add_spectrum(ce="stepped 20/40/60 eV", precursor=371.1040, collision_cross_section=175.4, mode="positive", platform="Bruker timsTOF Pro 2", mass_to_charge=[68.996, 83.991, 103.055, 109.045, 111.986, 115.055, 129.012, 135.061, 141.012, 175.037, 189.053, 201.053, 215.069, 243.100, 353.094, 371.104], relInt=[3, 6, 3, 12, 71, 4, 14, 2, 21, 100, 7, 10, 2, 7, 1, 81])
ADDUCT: [M+H]+
FORMULA: C17H17F3N2O2S
GROUPS: amide, benzene ring, pyrrolidine, thiazole, trifluoromethyl
SMILES: CC1(Cc2ccc(OC(F)(F)F)cc2)CCCN1C(=O)c1cscn1
